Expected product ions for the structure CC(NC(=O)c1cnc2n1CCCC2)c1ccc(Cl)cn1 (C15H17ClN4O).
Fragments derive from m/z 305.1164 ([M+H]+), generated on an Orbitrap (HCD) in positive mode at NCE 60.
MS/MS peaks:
	(81.044, 421) = C4H5N2+
	(82.052, 190) = C4H6N2+
	(94.065, 66)
	(104.049, 27) = C7H6N+
	(121.076, 108) = C7H9N2+
	(122.083, 125) = C7H10N2+
	(123.091, 999) = C7H11N2+
	(124.050, 34) = C5H6N3O+
	(125.034, 157)
	(140.026, 473) = C7H7ClN+
	(148.087, 37) = C8H10N3+
	(149.071, 721) = C8H9N2O+
	(166.097, 278) = C8H12N3O+
	(167.081, 474)
	(192.113, 134) = C10H14N3O+
